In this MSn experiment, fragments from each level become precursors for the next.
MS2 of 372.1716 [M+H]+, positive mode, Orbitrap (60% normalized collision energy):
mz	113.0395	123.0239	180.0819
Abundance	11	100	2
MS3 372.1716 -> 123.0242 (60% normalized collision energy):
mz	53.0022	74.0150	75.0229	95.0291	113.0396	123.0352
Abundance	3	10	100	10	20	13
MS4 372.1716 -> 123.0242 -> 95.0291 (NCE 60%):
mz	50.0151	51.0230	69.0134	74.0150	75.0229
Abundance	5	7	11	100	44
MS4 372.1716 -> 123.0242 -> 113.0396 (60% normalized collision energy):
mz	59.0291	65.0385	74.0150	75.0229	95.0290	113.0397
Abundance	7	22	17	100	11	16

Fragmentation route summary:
C20H23FN3O3+ -(C13H19N3O2)-> C7H4FO+ -(CO)-> C6H4F+
Q: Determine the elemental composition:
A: C20H22FN3O3
Q: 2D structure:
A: COc1ccccc1NC(=O)N1CCCN(C(=O)c2cccc(F)c2)CC1
